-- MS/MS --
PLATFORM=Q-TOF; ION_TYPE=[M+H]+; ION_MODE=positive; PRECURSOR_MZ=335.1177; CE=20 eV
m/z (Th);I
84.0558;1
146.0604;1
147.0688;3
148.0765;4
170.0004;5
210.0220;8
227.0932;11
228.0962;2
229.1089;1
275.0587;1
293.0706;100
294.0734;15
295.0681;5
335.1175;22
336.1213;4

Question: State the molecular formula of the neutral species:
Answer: C15H18N4O3S
Question: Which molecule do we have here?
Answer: 2-oxo-N-[1-(propan-2-yl)-1H-pyrazol-5-yl]-1,2,3,4-tetrahydroquinoline-6-sulfonamide
Question: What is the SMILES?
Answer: n1(C(C)C)nccc1NS(=O)(=O)c1ccc2c(c1)CCC(=O)N2
